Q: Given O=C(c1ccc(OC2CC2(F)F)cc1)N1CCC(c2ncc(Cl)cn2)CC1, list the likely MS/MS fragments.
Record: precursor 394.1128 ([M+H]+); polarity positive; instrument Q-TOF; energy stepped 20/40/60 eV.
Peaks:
Major (> 30 %): [77.0204 121.0290 197.0414 394.1136]
Minor (≤ 5 %): [93.0342]
Collision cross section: 197.4
